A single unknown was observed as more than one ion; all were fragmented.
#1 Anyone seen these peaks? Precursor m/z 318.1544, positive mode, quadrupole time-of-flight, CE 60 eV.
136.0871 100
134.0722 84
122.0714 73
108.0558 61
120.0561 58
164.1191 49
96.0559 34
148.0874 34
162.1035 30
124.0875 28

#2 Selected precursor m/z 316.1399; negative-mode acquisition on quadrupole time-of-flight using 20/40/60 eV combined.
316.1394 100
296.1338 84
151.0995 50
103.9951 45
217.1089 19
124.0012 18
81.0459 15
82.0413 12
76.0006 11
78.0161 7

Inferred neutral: 317.1471 from 318.1544 as [M+H]+; 317.1472 from 316.1399 as [M-H]-
Q: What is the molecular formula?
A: C13H18F3N5O
Q: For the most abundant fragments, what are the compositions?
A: from the [M-H]- precursor, 296.1338 C13H16F2N5O-; 217.1089 C11H13N4O-; 124.0012 C3HF3NO-; 103.9951 C3F2NO-; 81.0459 C4H5N2-
Q: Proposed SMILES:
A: O=C(NCC(F)(F)F)N1CCCC(c2nncn2C2CC2)C1
